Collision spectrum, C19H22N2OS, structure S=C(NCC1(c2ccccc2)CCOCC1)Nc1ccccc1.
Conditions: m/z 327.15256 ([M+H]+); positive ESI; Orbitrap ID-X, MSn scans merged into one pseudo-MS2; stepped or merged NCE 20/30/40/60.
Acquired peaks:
moz = [129.06967,128.06189,327.15202,157.10088,91.05397,94.06489,136.02124,131.08529,142.07750,141.06974,77.03841,51.02286,115.05407,95.04895,192.13793,127.05408]
i = [100,70,46,39,34,28,24,23,20,18,17,16,16,11,10,7]
